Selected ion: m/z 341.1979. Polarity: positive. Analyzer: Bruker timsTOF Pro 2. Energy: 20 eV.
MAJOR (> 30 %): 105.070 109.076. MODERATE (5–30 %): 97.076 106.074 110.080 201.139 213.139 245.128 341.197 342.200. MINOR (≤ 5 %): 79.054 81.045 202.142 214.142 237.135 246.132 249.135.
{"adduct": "[M+H]+", "neutral_mass": "340.1899", "precursor_ion": "C19H25N4O2+", "fragments": "109.076 C6H9N2+; 105.070 C8H9+; 97.076 C5H9N2+", "formula": "C19H24N4O2", "rdbe": "10", "groups": "amide, lactam, benzene ring, pyrazole", "smiles": "CCn1cc(CNC(=O)C2CC(=O)N(Cc3ccc(C)cc3)C2)cn1"}
